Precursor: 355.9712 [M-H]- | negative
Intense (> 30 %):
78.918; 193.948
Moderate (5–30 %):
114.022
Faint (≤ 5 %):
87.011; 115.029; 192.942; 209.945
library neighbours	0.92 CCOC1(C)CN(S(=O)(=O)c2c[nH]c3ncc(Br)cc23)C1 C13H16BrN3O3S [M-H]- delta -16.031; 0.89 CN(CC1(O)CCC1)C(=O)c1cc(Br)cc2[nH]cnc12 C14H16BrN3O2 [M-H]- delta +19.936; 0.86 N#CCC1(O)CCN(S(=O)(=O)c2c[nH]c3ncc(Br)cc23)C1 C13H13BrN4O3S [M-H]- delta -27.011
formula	C12H12BrN3O3S
precursor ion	C12H11BrN3O3S-
fragments	192.942 C7H2BrN2-; 115.029 C7H3N2-; 78.918 Br-
diagnostic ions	78.918 = bromide
smiles	N1(S(=O)(=O)c2c[nH]c3ncc(Br)cc23)CCOC2CC21
instrument	Bruker timsTOF Pro 2
collision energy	60 eV
ccs	173.2
